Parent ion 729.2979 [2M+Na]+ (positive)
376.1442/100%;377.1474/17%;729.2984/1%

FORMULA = C20H20FN3O2
PRECURSOR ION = C40H40F2N6NaO4+
RDBE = 12
INSTRUMENT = Bruker timsTOF Pro 2
COLLISION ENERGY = 20/40/60 eV combined
CCS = 260.9
